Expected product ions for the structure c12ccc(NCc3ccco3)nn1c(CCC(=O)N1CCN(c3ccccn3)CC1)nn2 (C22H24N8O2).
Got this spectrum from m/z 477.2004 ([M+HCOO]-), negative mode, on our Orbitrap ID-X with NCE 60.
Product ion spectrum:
m/z=173.0459; rel_int=100
m/z=145.0511; rel_int=24
m/z=336.1567; rel_int=5; ion=C17H18N7O-
m/z=146.0351; rel_int=5
m/z=351.1676; rel_int=2; ion=C17H19N8O-
